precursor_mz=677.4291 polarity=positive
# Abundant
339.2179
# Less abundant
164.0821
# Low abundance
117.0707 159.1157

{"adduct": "[2M+H]+", "neutral_mass": "338.2107", "formula": "C20H26N4O", "precursor_ion": "C40H53N8O2+", "fragments": "339.2179 C20H27N4O+, 164.0821 C8H10N3O+, 159.1157 C12H15+, 117.0707 C9H9+", "smiles": "C1(c2nn(C)cc2NC(=O)NCC2CCc3ccccc3CC2)CC1", "instrument": "Bruker timsTOF Pro 2", "collision_energy": "40 eV", "ccs": "267.9"}
